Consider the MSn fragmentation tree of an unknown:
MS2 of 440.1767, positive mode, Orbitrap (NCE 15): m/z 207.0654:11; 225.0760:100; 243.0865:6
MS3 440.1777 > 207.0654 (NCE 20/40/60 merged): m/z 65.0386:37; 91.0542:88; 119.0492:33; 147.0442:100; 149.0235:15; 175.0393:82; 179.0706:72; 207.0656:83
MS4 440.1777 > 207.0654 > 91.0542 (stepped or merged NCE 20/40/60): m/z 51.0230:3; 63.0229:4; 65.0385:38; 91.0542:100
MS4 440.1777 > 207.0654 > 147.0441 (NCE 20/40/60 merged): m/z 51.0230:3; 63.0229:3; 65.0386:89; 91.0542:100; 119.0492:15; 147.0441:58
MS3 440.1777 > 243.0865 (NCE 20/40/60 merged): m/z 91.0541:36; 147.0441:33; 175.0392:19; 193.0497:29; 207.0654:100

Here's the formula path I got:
C17H30NO12+ -(C6H19NO8)-> C11H11O4+ -(C2H4O2)-> C9H7O2+
C17H30NO12+ -(C6H15NO6)-> C11H15O6+
- How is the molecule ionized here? [M+NH4]+
- Anyone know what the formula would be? C17H26O12
- Which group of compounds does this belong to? Lipids and lipid-like molecules > Prenol lipids > Terpene glycosides
- From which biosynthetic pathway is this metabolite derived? Terpenoids > Monoterpenoids > Iridoids monoterpenoids
- Structure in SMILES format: COC(=O)C1=COC(OC2OC(CO)C(O)C(O)C2O)C2C1(O)CC(O)C2(C)O
- What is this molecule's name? Lamiide
